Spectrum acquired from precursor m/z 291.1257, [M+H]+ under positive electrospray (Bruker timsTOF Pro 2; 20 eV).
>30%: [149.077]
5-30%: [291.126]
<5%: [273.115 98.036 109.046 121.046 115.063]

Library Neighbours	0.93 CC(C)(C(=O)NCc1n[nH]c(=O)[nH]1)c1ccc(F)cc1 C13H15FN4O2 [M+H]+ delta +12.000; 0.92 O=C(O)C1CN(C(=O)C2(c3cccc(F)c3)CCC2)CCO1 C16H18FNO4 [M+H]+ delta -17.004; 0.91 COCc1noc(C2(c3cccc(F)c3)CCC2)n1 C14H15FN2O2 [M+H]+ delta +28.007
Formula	C14H15FN4O2
Rdbe	9
Smiles	O=C(NCc1n[nH]c(=O)[nH]1)C1(c2cccc(F)c2)CCC1
